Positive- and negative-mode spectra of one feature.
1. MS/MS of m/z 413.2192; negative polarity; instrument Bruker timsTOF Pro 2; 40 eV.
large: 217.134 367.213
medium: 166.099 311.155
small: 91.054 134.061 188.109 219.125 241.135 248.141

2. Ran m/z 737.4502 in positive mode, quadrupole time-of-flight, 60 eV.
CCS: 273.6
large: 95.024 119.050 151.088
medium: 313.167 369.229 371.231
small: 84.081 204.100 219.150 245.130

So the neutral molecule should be 368.2210 from 413.2192 as [M+HCOO]-; 368.2215 from 737.4502 as [2M+H]+.
Elemental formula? C21H28N4O2. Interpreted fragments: from the [2M+H]+ precursor, 369.229 C21H29N4O2+; 313.167 C17H21N4O2+; 151.088 C8H11N2O+; 119.050 C8H7O+; 95.024 C4H3N2O+. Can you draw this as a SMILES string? O=C(NC1CCN(C(=O)c2cnn(C(C)(C)C)c2)CC1)c1ccccc1C.
